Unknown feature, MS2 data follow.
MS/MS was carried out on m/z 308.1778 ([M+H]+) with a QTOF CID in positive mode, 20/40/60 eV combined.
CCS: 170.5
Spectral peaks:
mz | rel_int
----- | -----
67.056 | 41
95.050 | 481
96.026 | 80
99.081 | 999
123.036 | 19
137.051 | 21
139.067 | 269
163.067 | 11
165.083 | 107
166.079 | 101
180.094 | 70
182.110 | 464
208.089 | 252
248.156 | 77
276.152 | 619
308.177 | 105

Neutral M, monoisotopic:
307.1696
What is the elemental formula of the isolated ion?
C16H23FN3O2+
Give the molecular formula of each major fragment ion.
276.152 C15H19FN3O+; 182.110 C9H13FN3+; 99.081 C6H11O+
Assigned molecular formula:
C16H22FN3O2
Rings/DBs:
7
Contained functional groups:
amide, methoxy, aniline nitrogen, pyridine, piperazine, aryl fluoride
Annotated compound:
1-(6-fluoropyridin-2-yl)-4-(1-methoxycyclopentanecarbonyl)piperazine
Deduced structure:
C1(OC)(C(=O)N2CCN(c3cccc(F)n3)CC2)CCCC1
